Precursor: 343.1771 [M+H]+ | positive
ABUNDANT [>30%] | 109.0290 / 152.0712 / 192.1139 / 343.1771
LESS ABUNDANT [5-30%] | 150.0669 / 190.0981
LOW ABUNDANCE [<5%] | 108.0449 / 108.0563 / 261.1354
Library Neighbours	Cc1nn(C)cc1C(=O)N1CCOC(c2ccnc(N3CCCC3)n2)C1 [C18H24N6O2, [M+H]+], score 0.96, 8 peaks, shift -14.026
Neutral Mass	342.1692
Candidate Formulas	C11H28ClN6O2P (-0.5 ppm), C18H22N4O3 (+1.8 ppm), C18H22F4N2 (-6.1 ppm); 48 CHNOPSFCl formulas within 10 ppm
Formula	C18H22N4O3
Fragments	192.1139 C10H14N3O+, 152.0712 C8H10NO2+, 109.0290 C6H5O2+
Smiles	Cc1ccoc1C(=O)N1CCOC(c2ccnc(N3CCCC3)n2)C1
Instrument	Bruker timsTOF Pro 2
Collision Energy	20/40/60 eV combined
Ccs	182.2
